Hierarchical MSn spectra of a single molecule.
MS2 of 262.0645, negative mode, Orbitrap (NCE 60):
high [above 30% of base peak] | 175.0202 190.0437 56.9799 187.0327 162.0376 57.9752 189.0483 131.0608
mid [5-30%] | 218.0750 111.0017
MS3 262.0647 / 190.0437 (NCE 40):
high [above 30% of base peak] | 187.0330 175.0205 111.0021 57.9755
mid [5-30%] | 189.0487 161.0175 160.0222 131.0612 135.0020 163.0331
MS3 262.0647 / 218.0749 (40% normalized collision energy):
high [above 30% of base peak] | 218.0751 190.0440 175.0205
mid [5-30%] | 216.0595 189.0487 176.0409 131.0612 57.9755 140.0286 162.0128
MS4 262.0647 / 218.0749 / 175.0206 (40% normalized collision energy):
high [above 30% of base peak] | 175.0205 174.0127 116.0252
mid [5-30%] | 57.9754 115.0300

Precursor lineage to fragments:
C12H12N3O2S-, minus C3H4O2 gives C9H8N3S-
C12H12N3O2S-, minus CO2 gives C11H12N3S-, minus C3H7 gives C8H5N3S-
Question: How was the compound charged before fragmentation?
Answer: [M-H]-
Question: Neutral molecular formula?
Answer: C12H13N3O2S
Question: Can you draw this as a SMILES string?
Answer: O=C(O)CNc1ncnc2sc3c(c12)CCCC3
